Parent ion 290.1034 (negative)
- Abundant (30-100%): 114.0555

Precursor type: [M-H]-
Mass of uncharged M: 291.1107
Which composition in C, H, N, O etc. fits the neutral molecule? C15H17NO5
What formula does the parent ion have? C15H16NO5-
Give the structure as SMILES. O=C(O)C1CCCN1C(=O)Cc1ccc2c(c1)OCCO2
Which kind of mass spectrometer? Orbitrap ID-X
Energy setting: NCE 30
